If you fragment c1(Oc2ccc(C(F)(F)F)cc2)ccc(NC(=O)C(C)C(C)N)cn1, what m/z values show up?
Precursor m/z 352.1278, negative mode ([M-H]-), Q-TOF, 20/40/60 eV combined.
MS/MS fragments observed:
INTENSE: 352.1282 / 253.0597
MODERATE: 108.0334 / 226.0493 / 161.0220 / 135.0201
FAINT: 145.0275
CCS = 187.9
